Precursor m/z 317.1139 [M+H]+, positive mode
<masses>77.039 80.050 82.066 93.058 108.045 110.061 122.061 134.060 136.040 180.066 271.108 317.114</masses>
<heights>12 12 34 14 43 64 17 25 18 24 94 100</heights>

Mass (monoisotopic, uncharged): 316.1059. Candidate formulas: C13H17FN2O6 (-1.4 ppm), C16H16N2O5 (+2.2 ppm), C9H16F4N6S (-8.6 ppm), C13H26ClFOS2 (-9.9 ppm); 59 CHNOPSFCl formulas within 10 ppm. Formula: C16H16N2O5. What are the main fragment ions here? 271.108 C15H15N2O3+, 180.066 C9H10NO3+, 136.040 C7H6NO2+, 134.060 C8H8NO+, 122.061 C7H8NO+, 110.061 C6H8NO+, 108.045 C6H6NO+, 82.066 C5H8N+. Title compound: 2-[4-(3-cyclopropyl-1,2-oxazole-5-amido)-3-methylphenoxy]acetic acid. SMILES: Cc1cc(OCC(=O)O)ccc1NC(=O)c1cc(C2CC2)no1. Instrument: Bruker timsTOF Pro 2. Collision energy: stepped 20/40/60 eV. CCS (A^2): 181.8.
